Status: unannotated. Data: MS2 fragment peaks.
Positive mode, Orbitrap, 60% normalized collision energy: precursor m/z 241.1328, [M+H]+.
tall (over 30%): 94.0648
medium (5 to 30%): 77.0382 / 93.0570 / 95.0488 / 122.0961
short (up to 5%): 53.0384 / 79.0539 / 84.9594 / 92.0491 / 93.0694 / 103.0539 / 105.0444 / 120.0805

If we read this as [M+H]+, the neutral should be 241.1328 - 1.0073 = 240.1255 Da.
5 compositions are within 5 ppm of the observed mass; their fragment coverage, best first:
C15H16N2O -3.1 ppm, 97%
C8H13FN8 +3.3 ppm, 85%
C7H18ClFN6 -4.3 ppm, 17%
Top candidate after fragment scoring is C15H16N2O at -3.1 ppm with RDBE 9.
Taking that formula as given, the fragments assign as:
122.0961 C8H12N+, loss of C7H5NO
105.0444 C6H5N2+, loss of C9H12O
94.0648 C6H8N+, loss of C9H9NO
93.0570 C6H7N+, loss of C9H10NO
77.0382 C6H5+, loss of C9H12N2O; phenyl
Interpreted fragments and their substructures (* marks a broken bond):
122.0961 *Nc1ccc(CC)cc1
94.0648 *Nc1ccccc1
93.0570 *Nc1ccccc1
77.0382 *c1ccccc1
Conclusion: INH14, C15H16N2O, CCc1ccc(NC(=O)Nc2ccccc2)cc1.
